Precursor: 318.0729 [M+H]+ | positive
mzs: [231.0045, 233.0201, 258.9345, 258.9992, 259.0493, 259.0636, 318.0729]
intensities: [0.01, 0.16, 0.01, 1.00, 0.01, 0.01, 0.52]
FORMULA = C15H15N3OS2
PRECURSOR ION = C15H16N3OS2+
SMILES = CC(C)NC(=O)c1sc2nc(-c3cccs3)ccc2c1N
INSTRUMENT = Orbitrap ID-X
COLLISION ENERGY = NCE 20
